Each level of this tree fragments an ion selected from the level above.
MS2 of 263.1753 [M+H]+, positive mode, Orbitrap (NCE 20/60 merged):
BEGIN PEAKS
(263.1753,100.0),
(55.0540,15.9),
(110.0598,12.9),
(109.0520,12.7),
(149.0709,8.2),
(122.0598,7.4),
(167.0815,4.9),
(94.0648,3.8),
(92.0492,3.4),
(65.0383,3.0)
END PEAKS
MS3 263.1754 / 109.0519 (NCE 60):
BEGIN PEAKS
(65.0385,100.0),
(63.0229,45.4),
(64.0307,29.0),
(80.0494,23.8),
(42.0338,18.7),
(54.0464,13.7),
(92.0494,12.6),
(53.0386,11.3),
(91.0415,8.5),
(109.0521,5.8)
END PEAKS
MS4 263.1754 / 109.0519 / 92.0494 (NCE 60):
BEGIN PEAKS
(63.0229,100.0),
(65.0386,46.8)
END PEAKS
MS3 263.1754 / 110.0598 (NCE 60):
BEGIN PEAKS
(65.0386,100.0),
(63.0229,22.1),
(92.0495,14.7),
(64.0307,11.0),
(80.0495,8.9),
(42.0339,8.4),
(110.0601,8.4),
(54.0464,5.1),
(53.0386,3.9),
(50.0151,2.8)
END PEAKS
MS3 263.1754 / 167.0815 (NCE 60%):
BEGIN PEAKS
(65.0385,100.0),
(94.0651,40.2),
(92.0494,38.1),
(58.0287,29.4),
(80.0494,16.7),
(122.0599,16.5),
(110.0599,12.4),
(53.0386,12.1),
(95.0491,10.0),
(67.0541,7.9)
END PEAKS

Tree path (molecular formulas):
C15H23N2O2+, minus C9H16NO gives C6H7NO+, minus HO gives C6H6N+
C15H23N2O2+, minus C9H15NO gives C6H8NO+
C15H23N2O2+, minus C7H12 gives C8H11N2O2+
{"formula": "C15H22N2O2", "smiles": "Cc1cc(C(=O)N(C)CC2CCCCC2)cc(=O)[nH]1"}
